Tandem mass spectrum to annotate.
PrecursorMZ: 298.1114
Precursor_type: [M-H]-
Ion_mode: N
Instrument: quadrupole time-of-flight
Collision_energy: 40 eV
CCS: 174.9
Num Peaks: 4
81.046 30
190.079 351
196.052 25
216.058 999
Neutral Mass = 299.1182
Formula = C15H14FN5O
Rdbe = 11
Groups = amide, benzene ring, pyrazole, aryl fluoride
Smiles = Cc1ccc(F)c(-c2cc(NC(=O)c3cnn(C)c3)[nH]n2)c1
Name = N-[3-(2-fluoro-5-methylphenyl)-1H-pyrazol-5-yl]-1-methyl-1H-pyrazole-4-carboxamide
